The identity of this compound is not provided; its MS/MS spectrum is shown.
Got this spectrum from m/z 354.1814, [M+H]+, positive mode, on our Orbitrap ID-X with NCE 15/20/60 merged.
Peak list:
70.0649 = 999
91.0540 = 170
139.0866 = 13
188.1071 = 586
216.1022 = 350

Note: [M+H]+ assumed; M = 354.1814 - 1.0073 = 353.1741 Da.
Even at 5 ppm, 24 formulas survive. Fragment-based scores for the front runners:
C20H23N3O3 +0.5 ppm, 100%
C13H23N9OS -1.4 ppm, 100%
C10H21F2N9O3 +1.6 ppm, 100%
C17H24FN3O4 -2.7 ppm, 100%
Fragment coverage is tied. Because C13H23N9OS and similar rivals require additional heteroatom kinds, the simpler C20H23N3O3 is chosen (+0.5 ppm; RDBE 11).
Sub-formulas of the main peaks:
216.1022 C13H14NO2+, loss of C7H10N2O
188.1071 C12H14NO+, loss of C8H10N2O2
91.0540 C7H7+, loss of C13H17N3O3; benzyl/tropylium
70.0649 C4H8N+, loss of C16H16N2O3; pyrrolinium (proline/pyrrolidine immonium)
Substructures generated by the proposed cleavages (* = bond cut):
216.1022 *C(=O)C1CCCN1C(=O)Cc1ccccc1
188.1071 *C1CCCN1C(=O)Cc1ccccc1
91.0540 *Cc1ccccc1
70.0649 *C1CCCN1*
Record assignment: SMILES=c1ccccc1CC(=O)N1CCCC1C(=O)N(C)c1ccc(OC)nc1; formula=C20H23N3O3
